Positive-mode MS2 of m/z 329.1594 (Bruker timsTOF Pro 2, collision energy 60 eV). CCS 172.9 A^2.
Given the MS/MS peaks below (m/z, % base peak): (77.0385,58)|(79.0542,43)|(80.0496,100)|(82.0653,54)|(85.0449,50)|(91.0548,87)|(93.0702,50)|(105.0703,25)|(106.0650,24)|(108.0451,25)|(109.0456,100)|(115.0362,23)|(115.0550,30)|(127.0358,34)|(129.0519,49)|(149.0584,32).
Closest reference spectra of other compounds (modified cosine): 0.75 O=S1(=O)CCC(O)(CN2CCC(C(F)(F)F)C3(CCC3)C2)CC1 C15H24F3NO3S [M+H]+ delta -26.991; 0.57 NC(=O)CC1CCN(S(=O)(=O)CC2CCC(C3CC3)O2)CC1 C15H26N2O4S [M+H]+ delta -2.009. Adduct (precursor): [M+H]+. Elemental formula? C15H19F3N4O. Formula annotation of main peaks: 93.0702 C7H9+; 91.0548 C7H7+; 82.0653 C5H8N+; 80.0496 C5H6N+; 77.0385 C6H5+. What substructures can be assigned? amide, piperidine, pyrrolidine, trifluoromethyl. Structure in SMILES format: C=CCn1cc(C(=O)N2C3CCC2CC(CC(F)(F)F)C3)nn1. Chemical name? 8-[1-(prop-2-en-1-yl)-1H-1,2,3-triazole-4-carbonyl]-3-(2,2,2-trifluoroethyl)-8-azabicyclo[3.2.1]octane.
